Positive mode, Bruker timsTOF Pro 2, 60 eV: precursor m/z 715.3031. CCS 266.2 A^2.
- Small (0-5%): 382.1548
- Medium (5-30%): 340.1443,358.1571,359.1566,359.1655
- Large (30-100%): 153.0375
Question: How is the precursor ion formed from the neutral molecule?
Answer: [2M+H]+
Question: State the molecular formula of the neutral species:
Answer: C19H20FN3O3
